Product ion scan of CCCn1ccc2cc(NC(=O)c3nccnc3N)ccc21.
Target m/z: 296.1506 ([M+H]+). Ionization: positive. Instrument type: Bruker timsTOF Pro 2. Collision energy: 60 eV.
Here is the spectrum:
**> 30 %** 145.0763 / 129.0576 / 128.0499 / 94.0401 / 67.0292
**5–30 %** 248.0932 / 143.0702 / 133.0744 / 132.0682 / 118.0647 / 117.0574 / 116.0497 / 103.0502 / 102.0468 / 91.0544 / 77.0385
**≤ 5 %** 185.1070 / 158.0963 / 142.0654 / 89.0389
